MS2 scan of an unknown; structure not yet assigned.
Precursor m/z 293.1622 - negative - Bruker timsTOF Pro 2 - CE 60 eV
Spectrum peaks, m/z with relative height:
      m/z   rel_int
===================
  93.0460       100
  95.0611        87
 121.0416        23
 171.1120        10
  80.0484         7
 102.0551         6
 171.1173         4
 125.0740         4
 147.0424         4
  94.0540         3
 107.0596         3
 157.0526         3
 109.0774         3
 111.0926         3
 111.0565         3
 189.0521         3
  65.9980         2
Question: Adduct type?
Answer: [M-H]-
Question: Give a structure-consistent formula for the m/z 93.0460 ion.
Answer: C5H5N2-
Question: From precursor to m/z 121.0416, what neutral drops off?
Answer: C8H16N2O2
Question: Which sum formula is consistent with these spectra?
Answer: C14H22N4O3
Question: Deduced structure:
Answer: CNC(=O)C1(COC)CCCN1C(=O)Cc1cc(C)[nH]n1
